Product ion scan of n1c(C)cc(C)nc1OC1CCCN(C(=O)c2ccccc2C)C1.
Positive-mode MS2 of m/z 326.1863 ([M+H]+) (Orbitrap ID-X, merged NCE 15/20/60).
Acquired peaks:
119.0489: 999 (C8H7O+) / 202.1226: 960 (C13H16NO+) / 91.0540: 100 (C7H7+) / 326.1853: 66 (C19H24N3O2+) / 109.0645: 45 / 125.0707: 31 (C6H9N2O+)
